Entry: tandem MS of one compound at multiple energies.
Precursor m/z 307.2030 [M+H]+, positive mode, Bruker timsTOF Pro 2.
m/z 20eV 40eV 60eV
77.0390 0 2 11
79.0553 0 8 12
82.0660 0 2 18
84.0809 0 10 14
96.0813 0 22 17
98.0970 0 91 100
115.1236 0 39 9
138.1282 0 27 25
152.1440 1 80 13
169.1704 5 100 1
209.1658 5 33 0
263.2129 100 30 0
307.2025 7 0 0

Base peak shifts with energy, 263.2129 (C16H27N2O+) first, then 98.0970 (C6H12N+) at the top of the ramp.
FORMULA	C17H26N2O3
SMILES	O=C(O)C1(C(=O)NCC2CCCN(CC3CC3)C2)CC=CC1
